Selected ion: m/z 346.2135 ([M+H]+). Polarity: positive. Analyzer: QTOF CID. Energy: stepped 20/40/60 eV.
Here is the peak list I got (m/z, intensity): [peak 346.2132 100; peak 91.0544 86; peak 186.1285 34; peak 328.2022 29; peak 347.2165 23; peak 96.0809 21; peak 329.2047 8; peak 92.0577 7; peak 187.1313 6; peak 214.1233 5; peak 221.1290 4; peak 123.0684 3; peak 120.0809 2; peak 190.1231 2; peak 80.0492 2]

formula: C19H27N3O3
smiles: O=C1CCN(C(=O)CC2(O)CCCN(Cc3ccccc3)C2)CCN1
